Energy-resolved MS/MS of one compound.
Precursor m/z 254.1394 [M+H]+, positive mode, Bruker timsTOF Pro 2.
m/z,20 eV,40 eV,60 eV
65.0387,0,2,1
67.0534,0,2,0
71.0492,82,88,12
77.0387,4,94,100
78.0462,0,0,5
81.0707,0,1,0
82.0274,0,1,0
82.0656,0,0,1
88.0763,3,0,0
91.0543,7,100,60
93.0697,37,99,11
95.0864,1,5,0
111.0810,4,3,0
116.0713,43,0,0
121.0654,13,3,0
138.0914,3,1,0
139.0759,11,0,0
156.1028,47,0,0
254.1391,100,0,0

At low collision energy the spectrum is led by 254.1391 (C13H20NO4+); at high energy, 77.0387 (C6H5+) takes over.
{"formula": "C13H19NO4", "smiles": "O=C(O)C1CC2CC(NC(=O)C3CCCO3)C2C1", "name": "(1RS,5RS,6RS)-6-[(2S)-oxolane-2-amido]bicyclo[3.2.0]heptane-3-carboxylic acid"}
